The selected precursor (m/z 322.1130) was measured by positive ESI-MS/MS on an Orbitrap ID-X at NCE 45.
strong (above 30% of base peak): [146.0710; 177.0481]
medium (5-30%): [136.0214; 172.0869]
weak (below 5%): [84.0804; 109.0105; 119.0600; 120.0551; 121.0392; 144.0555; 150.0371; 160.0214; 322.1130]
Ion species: [M+H]+
Neutral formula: C17H15N5S
Name: 6-[4-(1,2-benzothiazol-3-yl)piperazin-1-yl]pyridine-2-carbonitrile
Write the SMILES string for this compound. N#Cc1cccc(N2CCN(c3nsc4ccccc34)CC2)n1
